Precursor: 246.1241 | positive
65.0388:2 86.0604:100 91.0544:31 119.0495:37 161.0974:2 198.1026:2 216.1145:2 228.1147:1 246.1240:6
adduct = [M+H]+
candidate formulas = C5H17ClFN7O (+0.4 ppm), C13H15N3O2 (+1.6 ppm), C8H18F3N3S (-2.2 ppm), C11H20NO3P (-5.1 ppm); 10 CHNOPSFCl formulas within 10 ppm
formula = C13H15N3O2
smiles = Cc1cccc(-c2nc(C3COCCN3)no2)c1
name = 3-[5-(3-methylphenyl)-1,2,4-oxadiazol-3-yl]morpholine
instrument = Bruker timsTOF Pro 2
collision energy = stepped 20/40/60 eV
ccs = 162.2
